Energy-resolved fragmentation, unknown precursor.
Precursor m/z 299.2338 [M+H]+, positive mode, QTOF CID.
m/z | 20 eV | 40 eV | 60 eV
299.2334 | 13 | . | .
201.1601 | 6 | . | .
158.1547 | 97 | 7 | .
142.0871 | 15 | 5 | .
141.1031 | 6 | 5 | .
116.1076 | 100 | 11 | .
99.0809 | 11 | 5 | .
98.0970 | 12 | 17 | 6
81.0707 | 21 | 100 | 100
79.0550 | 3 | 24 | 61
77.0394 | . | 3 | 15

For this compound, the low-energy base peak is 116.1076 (C6H14NO+) and the high-energy base peak is 81.0707 (C6H9+).
Annotate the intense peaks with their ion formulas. 158.1547 C9H20NO+; 142.0871 C7H12NO2+; 116.1076 C6H14NO+; 99.0809 C6H11O+; 98.0970 C6H12N+; 81.0707 C6H9+; 79.0550 C6H7+; 77.0394 C6H5+
What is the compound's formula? C16H30N2O3
Chemical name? 3-[1-(2-hydroxyethyl)cyclobutyl]-1-[4-(propan-2-yloxy)cyclohexyl]urea
Output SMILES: C(C)(C)OC1CCC(NC(=O)NC2(CCO)CCC2)CC1
